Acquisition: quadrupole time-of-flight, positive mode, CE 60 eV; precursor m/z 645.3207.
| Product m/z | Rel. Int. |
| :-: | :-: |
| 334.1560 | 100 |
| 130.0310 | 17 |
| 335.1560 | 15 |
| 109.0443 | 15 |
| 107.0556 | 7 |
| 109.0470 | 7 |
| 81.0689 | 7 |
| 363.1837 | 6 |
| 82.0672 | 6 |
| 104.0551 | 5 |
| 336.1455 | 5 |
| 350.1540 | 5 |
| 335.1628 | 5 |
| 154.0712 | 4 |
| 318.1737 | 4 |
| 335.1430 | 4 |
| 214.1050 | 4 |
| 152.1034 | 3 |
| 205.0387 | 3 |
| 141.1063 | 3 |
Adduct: [2M+Na]+
Formula: C15H25N3O2S
Precursor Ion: C30H50N6NaO4S2+
Fragments: 334.1560 C15H25N3NaO2S+, 81.0689 C6H9+
Smiles: C1CC(C)C(OC)CN1C(=O)NCCc1ncc(CC)s1
